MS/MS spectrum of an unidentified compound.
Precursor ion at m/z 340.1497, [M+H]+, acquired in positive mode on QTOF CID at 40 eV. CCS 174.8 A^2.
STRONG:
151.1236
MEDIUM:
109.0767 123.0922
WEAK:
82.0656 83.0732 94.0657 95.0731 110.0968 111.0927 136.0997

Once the [M+H]+ adduct is accounted for, M = 340.1497 - 1.0073 = 339.1424 Da.
Formula: C16H22FN3O2S, +2.2 ppm, RDBE 7 (one of 49 candidates at 10 ppm).
Main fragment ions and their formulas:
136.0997 C8H12N2+, loss of C8H11FNO2S
123.0922 C7H11N2+, loss of C9H12FNO2S
111.0927 C6H11N2+, loss of C10H12FNO2S
Annotated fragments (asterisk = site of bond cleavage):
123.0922 *Cc1c(C)nn(C)c1C
111.0927 *c1c(C)nn(C)c1C
Solution: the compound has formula C16H22FN3O2S and SMILES c1c(F)ccc(C)c1S(=O)(=O)NC(C)Cc1c(C)nn(C)c1C.
